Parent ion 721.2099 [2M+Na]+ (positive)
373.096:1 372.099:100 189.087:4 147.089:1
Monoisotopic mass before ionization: 349.1096
What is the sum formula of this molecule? C16H19N3O4S
What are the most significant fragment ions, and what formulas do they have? 372.099 C16H19N3NaO4S+
Structural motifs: sulfonamide, benzene ring
Suggested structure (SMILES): O=S(=O)(Nc1nnc(C2CCCCC2)o1)c1ccc2c(c1)CCO2
MS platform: Bruker timsTOF Pro 2
Energy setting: 40 eV
Collision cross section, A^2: 271.2
